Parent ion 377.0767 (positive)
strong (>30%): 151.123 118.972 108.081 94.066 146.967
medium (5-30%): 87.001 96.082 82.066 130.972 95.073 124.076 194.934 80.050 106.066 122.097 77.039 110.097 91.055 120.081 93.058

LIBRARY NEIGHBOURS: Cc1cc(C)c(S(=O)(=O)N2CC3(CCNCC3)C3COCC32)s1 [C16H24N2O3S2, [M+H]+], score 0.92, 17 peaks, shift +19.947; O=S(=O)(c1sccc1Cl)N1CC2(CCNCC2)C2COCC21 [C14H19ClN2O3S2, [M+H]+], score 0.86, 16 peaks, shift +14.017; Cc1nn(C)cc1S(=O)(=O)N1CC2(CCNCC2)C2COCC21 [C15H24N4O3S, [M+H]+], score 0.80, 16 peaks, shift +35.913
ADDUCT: [M+H]+
CANDIDATE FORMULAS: C12H14ClFN6O5 (-1.1 ppm), C15H21ClN2O3S2 (+3.2 ppm), C9H15ClF2N6O6 (-4.1 ppm), C16H11F3N6S (-6.3 ppm); 174 CHNOPSFCl formulas within 10 ppm
FORMULA: C15H21ClN2O3S2
FRAGMENTS: 151.123 C9H15N2+; 130.972 C5H4ClS+; 118.972 C4H4ClS+; 108.081 C7H10N+; 96.082 C6H10N+; 95.073 C6H9N+; 94.066 C6H8N+; 82.066 C5H8N+
SMILES: Cc1cc(S(=O)(=O)N2CC3(CCNCC3)C3COCC32)sc1Cl
INSTRUMENT: Bruker timsTOF Pro 2
COLLISION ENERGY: 60 eV
CCS: 192.6
